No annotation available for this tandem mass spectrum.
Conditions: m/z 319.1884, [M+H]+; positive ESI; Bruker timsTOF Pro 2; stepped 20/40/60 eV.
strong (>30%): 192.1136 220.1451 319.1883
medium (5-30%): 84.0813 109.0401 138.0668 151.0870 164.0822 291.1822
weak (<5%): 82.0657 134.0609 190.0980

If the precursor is [M+H]+, then M = 319.1884 - 1.0073 = 318.1811 Da.
Formula: C15H22N6O2, +2.2 ppm, RDBE 8 (one of 26 candidates at 10 ppm).
Consistent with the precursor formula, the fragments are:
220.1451 C12H18N3O+, loss of C3H5N3O
192.1136 C10H14N3O+, loss of C5H9N3O
190.0980 C10H12N3O+, loss of C5H11N3O
164.0822 C8H10N3O+, loss of C7H13N3O
151.0870 C8H11N2O+, loss of C7H12N4O
138.0668 C6H8N3O+, loss of C9H15N3O
109.0401 C5H5N2O+, loss of C10H18N4O
84.0813 C5H10N+, loss of C10H13N5O2; tetrahydropyridinium (piperidine type)
Likely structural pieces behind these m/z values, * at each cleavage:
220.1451 *C1CCCN(c2cc(OCC)nc(C)n2)C1
190.0980 *Oc1cc(N2CCCC(*)C2)nc(C)n1
109.0401 *Oc1cc(*)nc(C)n1
84.0813 *C1CCCN(*)C1
Verdict: c1c(OCC)nc(C)nc1N1CCCC(n2cc(CO)nn2)C1 (formula C15H22N6O2).
